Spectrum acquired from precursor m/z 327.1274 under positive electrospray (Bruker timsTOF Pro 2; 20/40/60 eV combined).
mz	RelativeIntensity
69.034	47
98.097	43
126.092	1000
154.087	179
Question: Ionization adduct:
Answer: [M+H]+
Question: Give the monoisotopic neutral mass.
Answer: 326.1197
Question: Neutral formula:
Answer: C16H20ClFN2O2
Question: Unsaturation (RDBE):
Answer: 7
Question: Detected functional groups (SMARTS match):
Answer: amide; lactam; benzene ring; aryl fluoride; aryl chloride
Question: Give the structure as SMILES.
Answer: CCC(C(=O)N(C)Cc1ccc(Cl)c(F)c1)N1CCCC1=O
Question: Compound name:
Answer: N-[(4-chloro-3-fluorophenyl)methyl]-N-methyl-2-(2-oxopyrrolidin-1-yl)butanamide
